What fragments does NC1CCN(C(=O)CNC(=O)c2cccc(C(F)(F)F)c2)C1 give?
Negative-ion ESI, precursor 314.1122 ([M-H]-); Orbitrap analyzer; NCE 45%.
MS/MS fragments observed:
5–30 %: 164.0305 [C9H4F2N-] / 180.0258. > 30 %: 184.0369 [C9H5F3N-] / 228.0267 / 145.0261 [C7H4F3-].
